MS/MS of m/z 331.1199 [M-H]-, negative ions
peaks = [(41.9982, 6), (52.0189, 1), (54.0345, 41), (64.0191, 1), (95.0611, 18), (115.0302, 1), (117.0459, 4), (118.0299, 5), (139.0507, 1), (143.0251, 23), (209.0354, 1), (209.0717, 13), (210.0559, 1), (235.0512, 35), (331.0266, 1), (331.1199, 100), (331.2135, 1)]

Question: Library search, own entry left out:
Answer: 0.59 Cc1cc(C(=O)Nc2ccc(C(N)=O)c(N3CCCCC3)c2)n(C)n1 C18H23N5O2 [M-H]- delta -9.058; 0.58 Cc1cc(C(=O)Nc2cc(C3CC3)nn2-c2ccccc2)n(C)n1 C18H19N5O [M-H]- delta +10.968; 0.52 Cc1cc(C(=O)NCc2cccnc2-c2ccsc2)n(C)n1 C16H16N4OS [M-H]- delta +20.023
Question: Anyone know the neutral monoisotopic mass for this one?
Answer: 332.1273
Question: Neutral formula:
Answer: C19H16N4O2
Question: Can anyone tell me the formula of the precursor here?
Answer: C19H15N4O2-
Question: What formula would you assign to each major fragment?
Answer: 235.0512 C14H7N2O2-, 209.0717 C13H9N2O-, 95.0611 C5H7N2-
Question: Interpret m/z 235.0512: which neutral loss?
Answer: C5H8N2
Question: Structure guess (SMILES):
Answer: Cc1cc(C(=O)Nc2cccc(-c3nc4ccccc4o3)c2)n(C)n1
Question: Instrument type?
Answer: Orbitrap ID-X, MSn scans merged into one pseudo-MS2
Question: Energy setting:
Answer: stepped or merged NCE 20/40/45/60
